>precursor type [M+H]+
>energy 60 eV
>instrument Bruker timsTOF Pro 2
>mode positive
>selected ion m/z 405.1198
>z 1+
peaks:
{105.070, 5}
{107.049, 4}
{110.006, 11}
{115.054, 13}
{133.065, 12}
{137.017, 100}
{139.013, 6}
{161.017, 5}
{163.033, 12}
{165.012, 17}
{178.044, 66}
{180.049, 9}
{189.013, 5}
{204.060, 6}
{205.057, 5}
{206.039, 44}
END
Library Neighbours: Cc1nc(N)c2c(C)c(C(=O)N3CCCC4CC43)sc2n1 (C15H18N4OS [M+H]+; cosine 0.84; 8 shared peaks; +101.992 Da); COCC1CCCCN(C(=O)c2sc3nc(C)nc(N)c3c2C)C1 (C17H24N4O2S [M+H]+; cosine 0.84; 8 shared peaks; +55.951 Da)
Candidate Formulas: C14H21F5N4S2 (-0.6 ppm), C19H18F2N4O2S (+1.7 ppm), C13H23ClF2N4O4S (+7.1 ppm), C13H23F3N4O3S2 (-9.5 ppm); 192 CHNOPSFCl formulas within 10 ppm
Formula: C19H18F2N4O2S
Smiles: Cc1nc(N)c2c(C)c(C(=O)NC3CC3c3ccc(OC(F)F)cc3)sc2n1
